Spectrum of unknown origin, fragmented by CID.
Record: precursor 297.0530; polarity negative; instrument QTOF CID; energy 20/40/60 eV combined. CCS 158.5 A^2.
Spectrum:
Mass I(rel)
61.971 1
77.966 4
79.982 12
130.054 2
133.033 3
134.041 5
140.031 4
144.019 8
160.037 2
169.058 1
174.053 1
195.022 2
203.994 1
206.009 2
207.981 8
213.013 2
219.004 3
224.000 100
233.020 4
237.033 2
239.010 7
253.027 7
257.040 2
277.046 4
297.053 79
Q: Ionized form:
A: [M-H]-
Q: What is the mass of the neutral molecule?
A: 298.0599
Q: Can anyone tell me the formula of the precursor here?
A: C10H12F3N2O3S-
Q: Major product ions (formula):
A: 253.027 C8H8F3N2O2S-; 239.010 C7H6F3N2O2S-; 224.000 C7H5F3NO2S-; 144.019 C7H3F3-; 79.982 H2NO2S-
Q: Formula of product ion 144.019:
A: C7H3F3-
Q: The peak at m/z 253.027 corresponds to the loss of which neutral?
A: C2H4O
Q: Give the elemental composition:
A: C10H13F3N2O3S
Q: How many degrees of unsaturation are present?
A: 4
Q: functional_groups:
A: alcohol, aniline nitrogen, sulfonamide, benzene ring, trifluoromethyl
Q: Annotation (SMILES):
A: FC(F)(F)c1cc(S(N)(=O)=O)ccc1NCC(C)O
Q: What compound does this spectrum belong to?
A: 4-[(2-hydroxypropyl)amino]-3-(trifluoromethyl)benzene-1-sulfonamide
